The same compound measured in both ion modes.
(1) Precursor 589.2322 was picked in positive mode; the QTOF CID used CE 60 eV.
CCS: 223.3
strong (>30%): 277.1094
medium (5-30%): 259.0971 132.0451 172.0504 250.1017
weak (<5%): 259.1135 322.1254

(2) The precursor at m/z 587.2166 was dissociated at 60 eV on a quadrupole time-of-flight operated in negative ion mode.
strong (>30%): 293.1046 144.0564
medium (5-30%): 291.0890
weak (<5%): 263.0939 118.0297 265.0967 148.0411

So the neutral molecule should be 294.1125 from 589.2322 as [2M+H]+, 294.1119 from 587.2166 as [2M-H]-.
formula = C16H14N4O2
fragments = from the [2M-H]- precursor, 293.1046 C16H13N4O2-; 263.0939 C15H11N4O-; 144.0564 C8H6N3-; 118.0297 C7H4NO-
smiles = O=C(Nc1cccc(CO)c1)c1cccc(-c2ncn[nH]2)c1
